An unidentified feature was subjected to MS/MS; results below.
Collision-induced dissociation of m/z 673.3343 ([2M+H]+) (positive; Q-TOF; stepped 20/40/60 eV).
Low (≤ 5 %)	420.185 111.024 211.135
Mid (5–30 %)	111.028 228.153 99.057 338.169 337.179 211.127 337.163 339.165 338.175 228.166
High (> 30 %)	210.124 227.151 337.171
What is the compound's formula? C16H24N4O2S. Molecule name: 4-[(2-oxoimidazolidin-1-yl)methyl]-N-[1-(thiophen-3-yl)ethyl]piperidine-1-carboxamide. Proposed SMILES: CC(NC(=O)N1CCC(CN2CCNC2=O)CC1)c1ccsc1.
